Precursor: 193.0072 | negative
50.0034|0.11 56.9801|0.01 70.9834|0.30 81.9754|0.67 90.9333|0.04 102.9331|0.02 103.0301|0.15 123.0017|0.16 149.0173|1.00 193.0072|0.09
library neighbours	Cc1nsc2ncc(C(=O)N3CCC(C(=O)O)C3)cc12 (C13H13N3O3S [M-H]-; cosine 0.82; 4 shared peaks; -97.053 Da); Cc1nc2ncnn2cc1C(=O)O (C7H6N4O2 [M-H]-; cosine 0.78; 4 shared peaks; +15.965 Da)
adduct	[M-H]-
candidate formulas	C6H8FO4P (+0.3 ppm), C7H8ClFO3 (-0.6 ppm), C8H6N2O2S (-2.7 ppm), C5H4F2N2O4 (+2.9 ppm)
formula	C8H6N2O2S
fragments	149.0173 C7H5N2S-
smiles	Cc1nsc2ncc(C(=O)O)cc12
instrument	Orbitrap ID-X, MSn scans merged into one pseudo-MS2
collision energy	stepped or merged NCE 20/30/40/60
